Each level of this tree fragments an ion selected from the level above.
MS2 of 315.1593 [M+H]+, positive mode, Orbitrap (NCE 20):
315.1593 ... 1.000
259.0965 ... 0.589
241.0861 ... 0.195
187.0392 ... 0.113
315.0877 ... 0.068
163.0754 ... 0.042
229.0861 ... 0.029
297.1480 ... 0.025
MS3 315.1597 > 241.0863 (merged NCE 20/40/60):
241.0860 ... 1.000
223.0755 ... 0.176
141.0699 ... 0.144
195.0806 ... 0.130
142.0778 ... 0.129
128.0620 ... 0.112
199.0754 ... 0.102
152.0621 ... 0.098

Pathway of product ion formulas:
C19H23O4+ -(C4H10O)-> C15H13O3+
Question: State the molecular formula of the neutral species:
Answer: C19H22O4
Question: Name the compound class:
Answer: Furanocoumarins
Question: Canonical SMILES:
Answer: CC(C)=CCc1c2c(cc3ccc(=O)oc13)CC(C(C)(C)O)O2
